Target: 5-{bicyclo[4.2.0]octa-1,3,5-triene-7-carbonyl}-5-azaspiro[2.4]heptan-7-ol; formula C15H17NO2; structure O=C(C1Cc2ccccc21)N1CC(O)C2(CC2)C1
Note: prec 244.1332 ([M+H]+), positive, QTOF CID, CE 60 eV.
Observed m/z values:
- 77.039 (100) "C6H5+"
- 79.055 (31) "C6H7+"
- 91.055 (23) "C7H7+"
- 94.065 (13) "C6H8N+"
- 103.055 (51) "C8H7+"
- 105.070 (74) "C8H9+"
- 115.054 (26) "C9H7+"
- 117.058 (36) "C8H7N+"
- 118.065 (32) "C8H8N+"
- 127.056 (16)
- 130.065 (15) "C9H8N+"
- 132.082 (14) "C9H10N+"
CCS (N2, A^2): 156.6
